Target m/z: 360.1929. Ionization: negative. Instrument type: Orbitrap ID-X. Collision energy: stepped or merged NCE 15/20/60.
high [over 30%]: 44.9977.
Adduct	[M+HCOO]-
Candidate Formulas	C18H25N3O2 (+0.1 ppm), C9H27FN7O2P (-0.3 ppm), C13H28F3N3S (-2.9 ppm), C11H22FN9O (+5.0 ppm); 11 CHNOPSFCl formulas within 5 ppm
Formula	C18H25N3O2
Smiles	C1CN(C2CC2)C(=O)CN1C(=O)NCCc1c(C)cccc1C
